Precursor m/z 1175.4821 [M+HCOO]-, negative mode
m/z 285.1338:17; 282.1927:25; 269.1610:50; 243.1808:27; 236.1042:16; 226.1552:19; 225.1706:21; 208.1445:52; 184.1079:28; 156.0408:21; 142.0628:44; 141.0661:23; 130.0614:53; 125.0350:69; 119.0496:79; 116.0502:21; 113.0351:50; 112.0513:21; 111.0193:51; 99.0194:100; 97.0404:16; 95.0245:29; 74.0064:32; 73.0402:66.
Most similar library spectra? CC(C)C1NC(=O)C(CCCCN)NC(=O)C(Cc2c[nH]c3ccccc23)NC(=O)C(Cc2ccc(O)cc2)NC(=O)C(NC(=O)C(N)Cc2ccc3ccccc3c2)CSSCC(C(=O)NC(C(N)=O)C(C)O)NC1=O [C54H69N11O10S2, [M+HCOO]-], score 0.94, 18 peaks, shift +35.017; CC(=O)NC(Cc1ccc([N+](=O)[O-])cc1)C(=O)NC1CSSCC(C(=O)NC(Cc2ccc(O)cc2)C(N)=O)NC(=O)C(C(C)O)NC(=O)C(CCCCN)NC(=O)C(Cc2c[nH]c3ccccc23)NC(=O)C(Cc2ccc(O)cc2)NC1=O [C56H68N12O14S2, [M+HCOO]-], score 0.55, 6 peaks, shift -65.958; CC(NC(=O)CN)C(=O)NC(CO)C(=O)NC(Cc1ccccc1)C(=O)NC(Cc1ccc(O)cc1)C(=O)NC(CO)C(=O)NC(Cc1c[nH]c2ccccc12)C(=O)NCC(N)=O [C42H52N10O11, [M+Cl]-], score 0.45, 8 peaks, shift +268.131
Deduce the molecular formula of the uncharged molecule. C57H70N12O9S2
Can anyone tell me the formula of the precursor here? C58H71N12O11S2-
Label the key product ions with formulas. 116.0502 C8H6N-
Class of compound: Amino acids, peptides, and analogues
Library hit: Vapreotide
Which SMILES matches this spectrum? CC(C)C1NC(=O)C(CCCCN)NC(=O)C(Cc2c[nH]c3ccccc23)NC(=O)C(Cc2ccc(O)cc2)NC(=O)C(NC(=O)C(N)Cc2ccccc2)CSSCC(C(=O)NC(Cc2c[nH]c3ccccc23)C(N)=O)NC1=O
Instrument: Orbitrap ID-X
Energy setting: NCE 60
